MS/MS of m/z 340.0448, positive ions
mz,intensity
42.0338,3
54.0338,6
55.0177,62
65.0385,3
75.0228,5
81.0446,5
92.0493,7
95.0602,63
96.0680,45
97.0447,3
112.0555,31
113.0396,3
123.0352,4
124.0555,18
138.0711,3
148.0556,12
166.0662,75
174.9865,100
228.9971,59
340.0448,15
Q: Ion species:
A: [M+H]+
Q: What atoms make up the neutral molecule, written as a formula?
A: C14H15BrFN3O
Q: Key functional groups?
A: amide, benzene ring, pyrazole, aryl fluoride, aryl bromide
Q: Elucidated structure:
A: Cc1nn(CCC(=O)Nc2ccc(F)cc2)c(C)c1Br
Q: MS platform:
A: Orbitrap ID-X, MSn scans merged into one pseudo-MS2
Q: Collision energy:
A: NCE 20/30/40/60 merged
